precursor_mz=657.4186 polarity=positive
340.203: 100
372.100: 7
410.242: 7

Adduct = [2M+Na]+
Neutral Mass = 317.2137
Formula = C15H31N3O2S
Smiles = CC1CCCCN1CCCNS(=O)(=O)CC1CCNCC1
Instrument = Bruker timsTOF Pro 2
Collision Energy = stepped 20/40/60 eV
Ccs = 255.3
